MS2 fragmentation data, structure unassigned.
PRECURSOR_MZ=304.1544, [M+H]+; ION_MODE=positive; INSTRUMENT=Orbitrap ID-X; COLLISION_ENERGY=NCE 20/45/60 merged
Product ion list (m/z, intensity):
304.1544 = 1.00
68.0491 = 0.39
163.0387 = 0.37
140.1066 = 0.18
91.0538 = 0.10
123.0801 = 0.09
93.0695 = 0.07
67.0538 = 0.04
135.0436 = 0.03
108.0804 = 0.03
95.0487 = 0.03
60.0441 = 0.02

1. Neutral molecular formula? C17H21NO4
2. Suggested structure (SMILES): COC(=O)c1ccc(C(=O)N2C3CCC2CC(OC)C3)cc1
